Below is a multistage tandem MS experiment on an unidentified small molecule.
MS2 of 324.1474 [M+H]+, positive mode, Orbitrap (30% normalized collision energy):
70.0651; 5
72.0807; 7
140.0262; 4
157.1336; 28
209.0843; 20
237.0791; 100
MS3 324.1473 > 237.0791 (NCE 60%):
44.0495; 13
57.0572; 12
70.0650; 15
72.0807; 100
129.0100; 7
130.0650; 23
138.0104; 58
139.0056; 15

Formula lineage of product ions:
C16H23ClN3O2+ -(C4H9NO)-> C12H14ClN2O+
Which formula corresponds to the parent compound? C16H22ClN3O2
SMILES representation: C1(=O)C(N(C)CC(=O)NC(C)C)CCN1c1ccccc1Cl
